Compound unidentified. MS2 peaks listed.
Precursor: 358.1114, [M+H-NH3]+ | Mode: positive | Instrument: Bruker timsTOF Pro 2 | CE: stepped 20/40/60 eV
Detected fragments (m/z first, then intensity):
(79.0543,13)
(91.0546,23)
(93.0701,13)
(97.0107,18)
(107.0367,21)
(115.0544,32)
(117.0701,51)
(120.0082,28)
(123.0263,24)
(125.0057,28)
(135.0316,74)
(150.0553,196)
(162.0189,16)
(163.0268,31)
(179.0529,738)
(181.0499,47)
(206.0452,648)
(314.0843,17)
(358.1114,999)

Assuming [M+H-NH3]+, what neutral mass results? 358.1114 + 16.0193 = 374.1307 Da.
For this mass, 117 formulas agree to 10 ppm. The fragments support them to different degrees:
C16H23FN2O5S -1.3 ppm, 99%
C19H22N2O4S +1.7 ppm, 100%
C11H18N8O7 +2.2 ppm, 97%
Taking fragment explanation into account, C19H22N2O4S ranks highest (+1.7 ppm; RDBE 10).
Going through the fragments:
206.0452 C10H8NO4+, loss of C9H12S
179.0529 C10H11OS+, loss of C9H9NO3
163.0268 C8H5NO3+, loss of C11H15OS
150.0553 C8H8NO2+, loss of C11H12O2S
135.0316 C7H5NO2+, loss of C12H15O2S
Compound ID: N-(2-carbamoyl-4,5-dimethoxyphenyl)-4H,5H,6H,7H,8H-cyclohepta[b]thiophene-2-carboxamide; molecular formula C19H22N2O4S; SMILES COc1cc(NC(=O)c2cc3c(s2)CCCCC3)c(C(N)=O)cc1OC
